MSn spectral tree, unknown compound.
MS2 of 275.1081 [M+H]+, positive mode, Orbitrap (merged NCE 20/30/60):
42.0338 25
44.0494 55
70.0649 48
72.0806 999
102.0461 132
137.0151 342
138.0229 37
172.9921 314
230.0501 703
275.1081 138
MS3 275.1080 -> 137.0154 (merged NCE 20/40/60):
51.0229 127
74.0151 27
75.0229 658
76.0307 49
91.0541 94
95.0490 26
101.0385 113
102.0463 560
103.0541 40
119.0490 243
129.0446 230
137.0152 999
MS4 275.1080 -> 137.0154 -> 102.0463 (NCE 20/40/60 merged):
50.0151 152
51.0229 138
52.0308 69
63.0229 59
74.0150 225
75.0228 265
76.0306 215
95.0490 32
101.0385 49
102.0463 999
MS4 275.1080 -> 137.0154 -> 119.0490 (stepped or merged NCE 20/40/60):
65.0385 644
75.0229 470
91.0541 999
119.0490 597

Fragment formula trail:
C13H21Cl2N2+ -(C5H15ClN2)-> C8H6Cl+ -(Cl)-> C8H6+
- Composition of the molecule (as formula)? C13H20Cl2N2
- How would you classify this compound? Benzene and substituted derivatives / Phenethylamines
- Structure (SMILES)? CN(CCc1ccc(Cl)c(Cl)c1)CCN(C)C
